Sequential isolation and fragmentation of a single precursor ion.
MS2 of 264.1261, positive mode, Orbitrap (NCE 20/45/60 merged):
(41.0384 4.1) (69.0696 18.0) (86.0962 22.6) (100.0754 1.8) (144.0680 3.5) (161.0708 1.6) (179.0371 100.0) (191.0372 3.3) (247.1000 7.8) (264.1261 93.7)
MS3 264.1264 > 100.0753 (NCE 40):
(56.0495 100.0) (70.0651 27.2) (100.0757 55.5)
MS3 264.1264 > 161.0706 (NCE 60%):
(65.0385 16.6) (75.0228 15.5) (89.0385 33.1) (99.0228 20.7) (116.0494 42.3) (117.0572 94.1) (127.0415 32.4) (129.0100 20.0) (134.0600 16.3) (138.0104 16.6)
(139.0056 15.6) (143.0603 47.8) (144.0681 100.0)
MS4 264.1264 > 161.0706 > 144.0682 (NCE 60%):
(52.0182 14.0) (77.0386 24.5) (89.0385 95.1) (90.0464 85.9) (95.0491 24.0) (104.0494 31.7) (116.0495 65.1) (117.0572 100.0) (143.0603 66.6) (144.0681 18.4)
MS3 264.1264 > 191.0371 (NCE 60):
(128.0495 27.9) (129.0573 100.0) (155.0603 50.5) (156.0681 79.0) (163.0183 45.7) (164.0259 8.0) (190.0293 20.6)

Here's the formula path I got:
C14H19ClN3+ -(C4H11N)-> C10H8ClN2+
Q: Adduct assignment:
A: [M+H]+
Q: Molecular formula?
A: C14H18ClN3
Q: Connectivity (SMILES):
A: CC(CCCN)Nc1ccnc2cc(Cl)ccc12
Q: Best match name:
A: Didesethyl Chloroquine
